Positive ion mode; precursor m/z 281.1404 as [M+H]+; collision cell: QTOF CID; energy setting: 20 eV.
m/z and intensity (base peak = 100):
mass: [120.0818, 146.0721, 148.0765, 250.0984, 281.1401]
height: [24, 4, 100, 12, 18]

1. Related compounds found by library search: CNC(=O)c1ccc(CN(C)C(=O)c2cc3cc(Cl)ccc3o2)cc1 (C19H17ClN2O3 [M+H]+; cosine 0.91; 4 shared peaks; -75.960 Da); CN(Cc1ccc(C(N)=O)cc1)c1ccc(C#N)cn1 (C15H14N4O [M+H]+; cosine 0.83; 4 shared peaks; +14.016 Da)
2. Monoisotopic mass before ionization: 280.1324
3. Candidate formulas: C16H16N4O (+2.5 ppm), C16H24S2 (+4.2 ppm), C12H24O5S (-4.7 ppm); 20 CHNOPSFCl formulas within 10 ppm
4. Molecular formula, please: C16H16N4O
5. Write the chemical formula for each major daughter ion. 250.0984 C15H12N3O+; 148.0765 C9H10NO+; 146.0721 C8H8N3+; 120.0818 C8H10N+
6. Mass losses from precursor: CH5N (methylamine) to 250.0984
7. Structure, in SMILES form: C(c1ccc(C(=O)NC)cc1)N(C)c1ccc(C#N)cn1
